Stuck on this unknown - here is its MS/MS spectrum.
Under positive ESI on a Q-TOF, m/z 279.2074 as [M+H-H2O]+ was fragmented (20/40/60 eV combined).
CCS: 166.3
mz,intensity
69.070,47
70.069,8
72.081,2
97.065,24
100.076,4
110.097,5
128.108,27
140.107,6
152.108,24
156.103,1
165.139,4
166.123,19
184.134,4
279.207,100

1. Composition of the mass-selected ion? C16H27N2O2+
2. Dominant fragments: 166.123 C10H16NO+; 165.139 C10H17N2+; 152.108 C9H14NO+; 140.107 C8H14NO+; 128.108 C7H14NO+; 110.097 C7H12N+; 97.065 C6H9O+; 69.070 C5H9+
3. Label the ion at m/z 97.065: C6H9O+
4. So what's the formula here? C16H28N2O3
5. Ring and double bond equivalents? 4
6. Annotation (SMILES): CN(CC(O)CNC(=O)C1(C)CCC1)C(=O)C1(C)CCC1
7. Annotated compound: N-{2-hydroxy-3-[(1-methylcyclobutyl)formamido]propyl}-N,1-dimethylcyclobutane-1-carboxamide
